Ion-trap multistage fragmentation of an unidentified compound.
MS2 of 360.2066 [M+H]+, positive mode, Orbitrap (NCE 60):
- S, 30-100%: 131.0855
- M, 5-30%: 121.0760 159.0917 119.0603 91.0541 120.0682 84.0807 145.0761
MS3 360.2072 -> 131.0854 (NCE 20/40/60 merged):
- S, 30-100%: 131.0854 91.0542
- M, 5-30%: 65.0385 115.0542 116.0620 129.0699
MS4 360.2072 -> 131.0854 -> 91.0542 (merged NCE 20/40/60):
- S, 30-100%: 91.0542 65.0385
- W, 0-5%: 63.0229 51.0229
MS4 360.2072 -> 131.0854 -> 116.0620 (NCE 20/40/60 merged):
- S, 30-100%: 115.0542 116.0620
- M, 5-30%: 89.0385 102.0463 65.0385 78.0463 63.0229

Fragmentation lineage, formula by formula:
C23H26N3O+ -(C13H15N3O)-> C10H11+ -(C3H4)-> C7H7+
C23H26N3O+ -(C13H15N3O)-> C10H11+ -(CH3)-> C9H8+
- Give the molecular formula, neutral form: C23H25N3O
- Give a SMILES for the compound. O=C(C1CCCc2ccccc21)N1CCC(c2c[nH]c3ncccc23)CC1
